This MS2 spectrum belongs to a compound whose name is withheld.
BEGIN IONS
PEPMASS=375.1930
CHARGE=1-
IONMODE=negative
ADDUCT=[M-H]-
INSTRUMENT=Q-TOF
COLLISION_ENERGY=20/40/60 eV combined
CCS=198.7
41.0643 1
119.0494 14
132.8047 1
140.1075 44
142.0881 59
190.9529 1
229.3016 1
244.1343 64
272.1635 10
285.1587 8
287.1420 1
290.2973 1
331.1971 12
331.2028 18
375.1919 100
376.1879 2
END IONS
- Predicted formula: C20H28N2O5
- Compound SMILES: CCOc1ccccc1C(CC(=O)N1CCCC(C(=O)O)C1C)NC(C)=O
